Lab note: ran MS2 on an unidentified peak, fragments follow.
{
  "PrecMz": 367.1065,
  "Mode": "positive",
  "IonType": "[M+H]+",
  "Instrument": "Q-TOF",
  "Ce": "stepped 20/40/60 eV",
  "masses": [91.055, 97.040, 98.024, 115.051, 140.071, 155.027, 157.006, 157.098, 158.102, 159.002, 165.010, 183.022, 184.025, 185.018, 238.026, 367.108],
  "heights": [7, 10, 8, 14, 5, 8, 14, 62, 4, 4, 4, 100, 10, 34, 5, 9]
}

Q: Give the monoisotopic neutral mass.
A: 366.0982
Q: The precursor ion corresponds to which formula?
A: C17H20ClN2O5+
Q: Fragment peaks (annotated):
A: 183.022 C9H8ClO2+; 157.098 C7H13N2O2+; 157.006 C7H6ClO2+; 155.027 C8H8ClO+; 115.051 C4H7N2O2+; 98.024 C4H4NO2+; 97.040 C4H5N2O+; 91.055 C7H7+
Q: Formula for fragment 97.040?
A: C4H5N2O+
Q: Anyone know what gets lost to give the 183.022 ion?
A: C8H12N2O3
Q: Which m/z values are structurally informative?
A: 91.055 = benzyl/tropylium
Q: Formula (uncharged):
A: C17H19ClN2O5
Q: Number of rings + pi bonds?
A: 9
Q: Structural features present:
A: amide; imide; benzene ring; aryl chloride
Q: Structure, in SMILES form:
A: CC(C)N1C(=O)CC(NC(=O)Cc2cc(Cl)c3c(c2)OCCO3)C1=O
